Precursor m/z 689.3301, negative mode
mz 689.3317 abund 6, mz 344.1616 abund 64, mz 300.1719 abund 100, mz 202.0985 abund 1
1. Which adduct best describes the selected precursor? [2M-H]-
2. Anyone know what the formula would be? C18H23N3O4
3. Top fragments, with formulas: 344.1616 C18H22N3O4-; 300.1719 C17H22N3O2-
4. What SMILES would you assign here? CNC(=O)Cn1ccc2ccc(NC(=O)C(C(=O)O)C(C)(C)C)cc21
5. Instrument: Bruker timsTOF Pro 2
6. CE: 20 eV
7. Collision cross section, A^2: 254.7
